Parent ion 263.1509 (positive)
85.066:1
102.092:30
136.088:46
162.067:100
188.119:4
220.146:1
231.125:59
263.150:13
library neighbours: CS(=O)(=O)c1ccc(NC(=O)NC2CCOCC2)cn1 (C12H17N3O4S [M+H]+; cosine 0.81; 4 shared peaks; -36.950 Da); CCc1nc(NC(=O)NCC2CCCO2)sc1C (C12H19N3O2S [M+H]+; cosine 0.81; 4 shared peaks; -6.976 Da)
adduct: [M+H-CH3OH]+
candidate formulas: C11H23FN4O4 (-1.7 ppm), C14H22N4O3 (+2.2 ppm), C12H24F2N4S (+2.9 ppm), C12H27N2O4P (-3.4 ppm), C9H23ClN8O (+5.1 ppm); 13 CHNOPSFCl formulas within 10 ppm
formula: C14H22N4O3
precursor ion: C13H19N4O2+
neutral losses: CH4O (methanol) to 231.125
smiles: CCC(NC(=O)Nc1ccc(C2CC2)nn1)C(OC)OC
instrument: Bruker timsTOF Pro 2
collision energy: 20 eV
